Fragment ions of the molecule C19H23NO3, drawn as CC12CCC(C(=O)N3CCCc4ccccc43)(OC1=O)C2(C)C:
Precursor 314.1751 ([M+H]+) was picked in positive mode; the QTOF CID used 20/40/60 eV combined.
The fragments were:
m/e	Intensity	Ion
83.0857	11	C6H11+
97.1014	8	C7H13+
104.0496	8	C7H6N+
109.1016	10	C8H13+
115.0544	14	C9H7+
117.0573	14	C8H7N+
118.0646	14	C8H8N+
132.0449	87	C8H6NO+
132.0812	33	C9H10N+
142.0659	23	C10H8N+
160.0764	100	C10H10NO+
186.0919	14	C12H12NO+
198.0917	7	C13H12NO+
268.1700	51	C18H22NO+
296.1645	11	C19H22NO2+
314.1755	62	C19H24NO3+
CCS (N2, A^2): 171.9
